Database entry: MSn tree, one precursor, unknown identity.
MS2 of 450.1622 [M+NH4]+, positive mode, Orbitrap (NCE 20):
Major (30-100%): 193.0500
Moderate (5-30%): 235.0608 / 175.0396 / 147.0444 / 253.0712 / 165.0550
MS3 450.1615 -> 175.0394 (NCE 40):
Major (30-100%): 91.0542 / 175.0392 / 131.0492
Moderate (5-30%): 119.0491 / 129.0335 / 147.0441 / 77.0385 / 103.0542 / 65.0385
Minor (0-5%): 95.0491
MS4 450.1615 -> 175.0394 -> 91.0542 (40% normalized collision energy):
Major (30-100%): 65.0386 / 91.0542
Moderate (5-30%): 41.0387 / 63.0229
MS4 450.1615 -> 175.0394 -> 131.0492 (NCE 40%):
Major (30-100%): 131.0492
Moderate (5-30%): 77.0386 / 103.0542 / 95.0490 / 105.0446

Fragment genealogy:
C18H28NO12+ -(C8H21NO9)-> C10H7O3+ -(C3O3)-> C7H7+
C18H28NO12+ -(C8H21NO9)-> C10H7O3+ -(CO2)-> C9H7O+
Formula	C18H24O12
Class	Prenol lipids / Terpene glycosides
Np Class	Terpenoids; Monoterpenoids
Name	Asperulosidic acid
Smiles	CC(=O)OCC1=CC(O)C2C(C(=O)O)=COC(OC3OC(CO)C(O)C(O)C3O)C12
